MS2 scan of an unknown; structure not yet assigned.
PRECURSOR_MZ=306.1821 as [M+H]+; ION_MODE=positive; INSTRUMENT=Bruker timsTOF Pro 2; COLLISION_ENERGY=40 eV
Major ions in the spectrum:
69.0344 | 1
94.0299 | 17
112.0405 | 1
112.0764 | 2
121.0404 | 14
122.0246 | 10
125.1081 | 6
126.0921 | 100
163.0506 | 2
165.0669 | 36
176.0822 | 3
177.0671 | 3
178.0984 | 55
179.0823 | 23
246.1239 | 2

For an [M+H]+ ion, the uncharged species has mass 306.1821 - 1.0073 = 305.1748 Da.
16 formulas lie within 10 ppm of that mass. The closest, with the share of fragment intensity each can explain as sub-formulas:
C9H23N9OS +0.6 ppm, 39%
C16H23N3O3 +2.9 ppm, 90%
C11H24ClN7O +5.7 ppm, 51%
C10H24N7O2P +6.3 ppm, 47%
C9H20FN9O2 +7.9 ppm, 41%
Formula C16H23N3O3 matches the most product ion signal (+2.9 ppm, 7 rings plus double bonds).
Going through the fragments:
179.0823 C9H11N2O2+, loss of C7H13NO
178.0984 C9H12N3O+, loss of C7H12O2
165.0669 C8H9N2O2+, loss of C8H15NO
126.0921 C7H12NO+, loss of C9H12N2O2
94.0299 C5H4NO+, loss of C11H20N2O2
Substructure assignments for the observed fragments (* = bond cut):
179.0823 *N(*)C(=O)c1cccc(OC(C)C)n1
126.0921 *CCN(C)C(=O)C(*)(C)C
94.0299 *Oc1cccc(*)n1
Answer: 1,3,3-trimethyl-4-[6-(propan-2-yloxy)pyridine-2-carbonyl]piperazin-2-one; C16H23N3O3; N1(C)CCN(C(=O)c2cccc(OC(C)C)n2)C(C)(C)C1=O
